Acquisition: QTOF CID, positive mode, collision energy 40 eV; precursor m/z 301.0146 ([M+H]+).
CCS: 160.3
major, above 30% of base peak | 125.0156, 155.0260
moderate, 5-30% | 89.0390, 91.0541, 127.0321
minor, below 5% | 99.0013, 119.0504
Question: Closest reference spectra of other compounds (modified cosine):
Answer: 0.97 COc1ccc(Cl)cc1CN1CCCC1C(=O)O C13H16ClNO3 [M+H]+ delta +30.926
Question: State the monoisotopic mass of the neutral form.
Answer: 300.0068
Question: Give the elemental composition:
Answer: C12H10Cl2N2O3
Question: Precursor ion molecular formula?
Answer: C12H11Cl2N2O3+
Question: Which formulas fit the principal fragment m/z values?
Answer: 155.0260 C8H8ClO+; 125.0156 C7H6Cl+; 89.0390 C7H5+
Question: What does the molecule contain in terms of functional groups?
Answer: methoxy; benzene ring; pyrimidine; aryl chloride
Question: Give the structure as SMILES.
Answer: COc1cccc(Cl)c1Cn1cc(Cl)c(=O)[nH]c1=O
